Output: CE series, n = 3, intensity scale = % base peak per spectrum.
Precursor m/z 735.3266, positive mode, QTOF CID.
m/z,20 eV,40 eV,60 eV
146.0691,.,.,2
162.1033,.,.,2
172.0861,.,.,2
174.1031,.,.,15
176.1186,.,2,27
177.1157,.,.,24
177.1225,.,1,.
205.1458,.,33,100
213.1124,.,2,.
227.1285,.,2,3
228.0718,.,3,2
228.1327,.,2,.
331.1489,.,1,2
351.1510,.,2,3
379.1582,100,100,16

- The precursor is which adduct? [2M+Na]+
- Top-ranked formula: C14H19F3N8
- Which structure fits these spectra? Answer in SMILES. CN(C)c1ccc(C2CCCN2Cc2nnnn2CC(F)(F)F)nn1
